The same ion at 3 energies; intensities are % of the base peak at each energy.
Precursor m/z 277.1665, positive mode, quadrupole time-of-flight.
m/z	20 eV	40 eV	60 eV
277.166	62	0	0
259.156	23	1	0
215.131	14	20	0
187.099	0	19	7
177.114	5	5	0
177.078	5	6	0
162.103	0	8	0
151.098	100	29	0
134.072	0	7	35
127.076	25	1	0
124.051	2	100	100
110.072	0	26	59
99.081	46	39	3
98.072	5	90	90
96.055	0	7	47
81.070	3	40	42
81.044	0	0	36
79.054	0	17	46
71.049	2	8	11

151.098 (C7H11N4+) is most intense at low collision energy but is overtaken by 124.051 (C5H6N3O+) at high collision energy.
Q: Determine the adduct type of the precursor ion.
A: [M+H]+
Q: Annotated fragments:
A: 259.156 C14H19N4O+; 215.131 C12H15N4+; 187.099 C10H11N4+; 151.098 C7H11N4+; 134.072 C7H8N3+; 127.076 C7H11O2+; 124.051 C5H6N3O+; 110.072 C5H8N3+
Q: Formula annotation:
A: C14H20N4O2
Q: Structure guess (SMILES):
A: Cc1cc(NC(=O)C2CCCOC2C)nn1CCC#N
Q: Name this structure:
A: N-[1-(2-cyanoethyl)-5-methyl-1H-pyrazol-3-yl]-2-methyloxane-3-carboxamide
